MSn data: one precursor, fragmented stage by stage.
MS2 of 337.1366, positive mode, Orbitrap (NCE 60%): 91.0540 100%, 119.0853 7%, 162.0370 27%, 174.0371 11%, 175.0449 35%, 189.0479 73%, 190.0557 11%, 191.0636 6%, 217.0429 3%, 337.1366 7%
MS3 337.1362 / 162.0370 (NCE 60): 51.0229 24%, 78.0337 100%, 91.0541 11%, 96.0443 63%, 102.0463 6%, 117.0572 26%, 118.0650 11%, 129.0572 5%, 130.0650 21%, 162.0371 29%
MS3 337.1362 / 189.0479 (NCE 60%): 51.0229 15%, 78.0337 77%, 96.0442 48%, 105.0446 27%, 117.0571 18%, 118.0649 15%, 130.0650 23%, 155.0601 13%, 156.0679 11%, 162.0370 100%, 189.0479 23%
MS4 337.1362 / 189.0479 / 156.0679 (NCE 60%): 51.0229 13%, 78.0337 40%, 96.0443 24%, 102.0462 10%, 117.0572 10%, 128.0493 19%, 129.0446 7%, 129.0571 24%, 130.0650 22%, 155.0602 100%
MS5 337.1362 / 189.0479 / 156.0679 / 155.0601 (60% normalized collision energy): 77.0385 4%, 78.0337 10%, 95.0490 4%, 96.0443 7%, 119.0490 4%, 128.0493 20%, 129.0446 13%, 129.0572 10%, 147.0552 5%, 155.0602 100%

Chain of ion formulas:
C20H21N2OS+, minus C11H13NO gives C9H8NS+
C20H21N2OS+, minus C10H12O gives C10H9N2S+, minus HS gives C10H8N2+, minus H gives C10H7N2+
1. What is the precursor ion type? [M+H]+
2. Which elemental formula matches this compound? C20H20N2OS
3. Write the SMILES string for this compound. c1ccsc1-c1cc(CNC(=O)C(CC)c2ccccc2)ccn1
